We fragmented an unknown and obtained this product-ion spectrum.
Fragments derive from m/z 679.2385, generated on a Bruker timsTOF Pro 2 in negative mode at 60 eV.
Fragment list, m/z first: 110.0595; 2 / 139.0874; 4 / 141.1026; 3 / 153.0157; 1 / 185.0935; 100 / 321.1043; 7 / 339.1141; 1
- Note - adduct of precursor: [2M-H]-
- Which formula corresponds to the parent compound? C16H18F2N2O4
- Detected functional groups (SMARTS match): carboxylic acid; amide; benzene ring; piperidine; aryl fluoride
- Which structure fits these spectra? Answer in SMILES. C(=O)(Cc1cccc(F)c1F)N1CC(C(=O)NC)CCC1C(=O)O
